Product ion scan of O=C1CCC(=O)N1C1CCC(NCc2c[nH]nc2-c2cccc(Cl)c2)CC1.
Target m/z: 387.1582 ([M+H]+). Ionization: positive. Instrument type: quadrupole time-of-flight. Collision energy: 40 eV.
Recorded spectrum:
S (above 30% of base peak): 100.039 180.102 191.038 197.129. M (5-30%): 81.070 156.069 164.027. W (below 5%): 155.061 174.010.
CCS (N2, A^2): 191.4
